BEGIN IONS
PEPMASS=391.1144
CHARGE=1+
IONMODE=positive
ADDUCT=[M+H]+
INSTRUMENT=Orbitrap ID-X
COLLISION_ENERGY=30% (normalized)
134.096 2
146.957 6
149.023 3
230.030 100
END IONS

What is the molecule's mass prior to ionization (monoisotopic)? 390.1072
Neutral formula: C19H22N2O3S2
Sum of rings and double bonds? 10
Contained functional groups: amide, sulfonamide, benzene ring, piperidine, thiophene
Report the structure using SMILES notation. C1c2ccccc2CCN1C(=O)C1CCCCN1S(=O)(=O)c1cccs1
